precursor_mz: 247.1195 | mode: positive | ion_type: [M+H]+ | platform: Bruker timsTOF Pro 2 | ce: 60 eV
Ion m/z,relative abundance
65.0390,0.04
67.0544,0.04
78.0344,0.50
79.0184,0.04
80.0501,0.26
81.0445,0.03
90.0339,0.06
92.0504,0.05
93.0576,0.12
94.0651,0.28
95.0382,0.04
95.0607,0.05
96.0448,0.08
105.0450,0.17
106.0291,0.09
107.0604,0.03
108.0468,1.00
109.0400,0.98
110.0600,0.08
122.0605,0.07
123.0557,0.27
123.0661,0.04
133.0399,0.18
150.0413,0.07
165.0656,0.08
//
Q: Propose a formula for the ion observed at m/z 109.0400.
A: C5H5N2O+
Q: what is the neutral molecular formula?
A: C12H14N4O2
Q: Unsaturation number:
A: 8
Q: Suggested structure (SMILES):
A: COc1ccc(CNC(=O)c2cc(C)n[nH]2)cn1
